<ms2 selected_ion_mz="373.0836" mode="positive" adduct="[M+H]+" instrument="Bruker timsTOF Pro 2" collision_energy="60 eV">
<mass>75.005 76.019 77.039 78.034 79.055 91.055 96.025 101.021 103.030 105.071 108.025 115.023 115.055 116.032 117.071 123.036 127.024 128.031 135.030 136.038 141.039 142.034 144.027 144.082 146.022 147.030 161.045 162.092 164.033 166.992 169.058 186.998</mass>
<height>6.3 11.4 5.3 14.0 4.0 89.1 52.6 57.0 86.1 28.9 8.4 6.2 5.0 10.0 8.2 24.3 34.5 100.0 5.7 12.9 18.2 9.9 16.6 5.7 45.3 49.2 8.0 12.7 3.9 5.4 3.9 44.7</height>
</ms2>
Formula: C16H15F3N2O3S
Smiles: C1(c2ccccc2)COCCN1S(=O)(=O)c1cccnc1C(F)(F)F
